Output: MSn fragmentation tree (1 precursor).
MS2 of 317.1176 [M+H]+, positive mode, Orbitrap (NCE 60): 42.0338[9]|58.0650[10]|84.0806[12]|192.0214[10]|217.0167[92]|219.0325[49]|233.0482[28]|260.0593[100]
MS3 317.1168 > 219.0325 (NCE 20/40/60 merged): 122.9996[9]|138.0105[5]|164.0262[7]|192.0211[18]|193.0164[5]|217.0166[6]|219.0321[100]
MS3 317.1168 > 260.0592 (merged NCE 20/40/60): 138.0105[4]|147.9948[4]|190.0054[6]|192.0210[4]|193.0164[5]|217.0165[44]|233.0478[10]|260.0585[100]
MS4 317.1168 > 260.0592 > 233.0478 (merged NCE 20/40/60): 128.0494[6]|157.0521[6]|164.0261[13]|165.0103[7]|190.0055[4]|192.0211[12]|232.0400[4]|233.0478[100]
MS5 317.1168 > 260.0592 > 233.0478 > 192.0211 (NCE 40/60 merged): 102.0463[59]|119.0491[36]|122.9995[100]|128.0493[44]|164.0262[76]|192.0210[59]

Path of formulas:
C16H18ClN4O+ -(C5H10N2)-> C11H8ClN2O+
C16H18ClN4O+ -(C3H7N)-> C13H11ClN3O+ -(CHN)-> C12H10ClN2O+ -(C2H3N)-> C10H7ClNO+
Formula: C16H17ClN4O
Name: H4 Receptor antagonist 1
Smiles: Cc1nc(N2CCN(C)CC2)c2oc3ccc(Cl)cc3c2n1
